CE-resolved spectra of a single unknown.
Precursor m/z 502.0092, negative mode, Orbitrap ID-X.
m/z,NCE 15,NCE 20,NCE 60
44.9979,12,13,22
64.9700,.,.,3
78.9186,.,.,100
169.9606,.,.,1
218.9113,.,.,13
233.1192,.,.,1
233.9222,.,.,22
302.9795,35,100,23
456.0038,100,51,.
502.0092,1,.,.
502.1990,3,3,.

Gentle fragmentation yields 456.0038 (C17H19BrN3O3S2-) as the main ion, while stronger fragmentation makes 78.9186 (Br-) the main ion.
Adduct: [M+HCOO]-
Fragments: 456.0038 C17H19BrN3O3S2-, 233.9222 C6H5BrNO2S-, 218.9113 C6H4BrO2S-, 78.9186 Br-
Formula: C17H20BrN3O3S2
Smiles: N1(S(=O)(=O)c2cccc(Br)c2)CCN(C(=O)NC(C)c2cccs2)CC1
